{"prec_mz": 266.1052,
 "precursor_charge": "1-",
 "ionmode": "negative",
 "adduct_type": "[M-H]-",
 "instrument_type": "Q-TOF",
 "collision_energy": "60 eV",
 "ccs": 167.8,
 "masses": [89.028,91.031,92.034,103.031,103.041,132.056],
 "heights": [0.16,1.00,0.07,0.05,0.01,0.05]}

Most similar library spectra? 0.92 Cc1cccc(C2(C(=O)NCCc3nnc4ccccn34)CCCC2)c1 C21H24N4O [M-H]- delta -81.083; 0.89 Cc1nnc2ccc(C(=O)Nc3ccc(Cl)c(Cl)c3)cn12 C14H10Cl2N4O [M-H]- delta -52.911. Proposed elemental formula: C14H13N5O. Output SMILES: Cc1ccnc(NC(=O)c2ccc3nnc(C)n3c2)c1.
